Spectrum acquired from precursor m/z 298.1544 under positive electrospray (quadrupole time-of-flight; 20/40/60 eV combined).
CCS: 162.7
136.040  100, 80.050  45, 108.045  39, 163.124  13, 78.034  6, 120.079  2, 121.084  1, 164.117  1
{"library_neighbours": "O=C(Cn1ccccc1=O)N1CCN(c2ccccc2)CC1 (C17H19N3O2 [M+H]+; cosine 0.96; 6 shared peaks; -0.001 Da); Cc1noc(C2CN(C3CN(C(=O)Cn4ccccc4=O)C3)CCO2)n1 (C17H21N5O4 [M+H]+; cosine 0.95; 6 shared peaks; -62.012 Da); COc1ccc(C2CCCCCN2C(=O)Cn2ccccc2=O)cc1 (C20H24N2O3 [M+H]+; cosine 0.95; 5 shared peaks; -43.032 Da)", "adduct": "[M+H-H2O]+", "candidate_formulas": "C9H25N5O5S (+0.2 ppm), C10H26N3O6P (+5.6 ppm), C15H20F3N3O (+5.8 ppm), C16H26ClNO3 (-7.7 ppm), C15H18FN7 (-9.8 ppm); 34 CHNOPSFCl formulas within 10 ppm", "formula": "C15H20F3N3O", "rdbe": "6", "smiles": "CC(NC(=O)NC1CCN(CC(F)(F)F)C1)c1ccccc1"}
